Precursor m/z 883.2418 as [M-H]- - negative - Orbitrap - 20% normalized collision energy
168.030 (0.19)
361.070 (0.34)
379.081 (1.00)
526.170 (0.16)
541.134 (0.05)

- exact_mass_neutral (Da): 884.2487
- Formula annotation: C41H44N2O20
- 2D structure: COc1cccc2c1C(=O)c1c(O)c3c(c(O)c1C2=O)CC(O)(C(C)=O)CC3OC1CC(NC(=O)OCc2ccc(OC3OC(CO)C(O)C(O)C3O)c([N+](=O)[O-])c2)C(O)C(C)O1
- What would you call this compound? Daun02
